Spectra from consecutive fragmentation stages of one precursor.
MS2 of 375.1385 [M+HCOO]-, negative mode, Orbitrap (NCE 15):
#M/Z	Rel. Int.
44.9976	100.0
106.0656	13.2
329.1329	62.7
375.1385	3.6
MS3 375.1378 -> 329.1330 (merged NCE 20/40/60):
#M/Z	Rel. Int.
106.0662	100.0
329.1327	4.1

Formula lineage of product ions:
C19H23N2O4S- -(CH2O2)-> C18H21N2O2S-
Question: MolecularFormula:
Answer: C18H22N2O2S
Question: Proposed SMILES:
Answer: Cc1ccccc1NC(=O)NCC1(c2cccs2)CCOCC1
